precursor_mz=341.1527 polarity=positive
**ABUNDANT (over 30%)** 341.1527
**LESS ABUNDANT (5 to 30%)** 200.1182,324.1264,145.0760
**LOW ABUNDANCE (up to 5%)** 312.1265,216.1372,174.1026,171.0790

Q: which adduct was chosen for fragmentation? [M+H]+
From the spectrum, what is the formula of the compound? C19H21ClN4
Which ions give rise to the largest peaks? 324.1264 C19H19ClN3+, 312.1265 C18H19ClN3+, 200.1182 C12H14N3+, 145.0760 C9H9N2+
Structural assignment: Clc1cccc(CN=C2Nc3ccccc3NC23CCNCC3)c1
Name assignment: Liproxstatin-1
Instrument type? Orbitrap ID-X
Collision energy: NCE 20
